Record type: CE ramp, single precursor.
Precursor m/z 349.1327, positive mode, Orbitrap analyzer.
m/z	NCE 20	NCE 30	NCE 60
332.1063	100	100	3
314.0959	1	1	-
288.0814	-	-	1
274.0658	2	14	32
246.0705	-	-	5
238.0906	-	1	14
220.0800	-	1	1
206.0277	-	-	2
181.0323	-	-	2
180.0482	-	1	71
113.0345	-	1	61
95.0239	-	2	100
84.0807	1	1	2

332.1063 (C16H18N3O3S+) dominates at low energy and 95.0239 (C4H3N2O+) at high energy.
- What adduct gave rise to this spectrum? [M+H]+
- Main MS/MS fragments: 332.1063 C16H18N3O3S+, 274.0658 C13H12N3O2S+, 238.0906 C12H16NO2S+, 180.0482 C9H10NOS+, 95.0239 C4H3N2O+
- Provide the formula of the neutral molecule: C16H20N4O3S
- Top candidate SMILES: CC1(C)Cc2c(sc(NC(=O)c3ccn[nH]3)c2C(N)=O)C(C)(C)O1
